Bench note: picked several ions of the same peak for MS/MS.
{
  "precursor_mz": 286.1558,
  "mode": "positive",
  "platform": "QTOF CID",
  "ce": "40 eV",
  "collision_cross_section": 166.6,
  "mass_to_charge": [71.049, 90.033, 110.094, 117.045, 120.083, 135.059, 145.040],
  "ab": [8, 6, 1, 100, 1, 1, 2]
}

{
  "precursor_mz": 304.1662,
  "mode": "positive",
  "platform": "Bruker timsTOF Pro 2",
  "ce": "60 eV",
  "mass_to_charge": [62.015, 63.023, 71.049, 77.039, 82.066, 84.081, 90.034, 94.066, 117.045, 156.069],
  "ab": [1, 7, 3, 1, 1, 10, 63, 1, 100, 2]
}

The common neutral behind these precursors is 303.1591 from 286.1558 as [M+H-H2O]+, 303.1589 from 304.1662 as [M+H]+.
1. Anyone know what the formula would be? C16H21N3O3
2. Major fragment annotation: from the [M+H-H2O]+ precursor, 117.045 C7H5N2+; 90.033 C6H4N+; 71.049 C4H7O+
3. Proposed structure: COCC1CN(C(=O)c2ccc(C#N)c(C)n2)CC(C)(C)O1
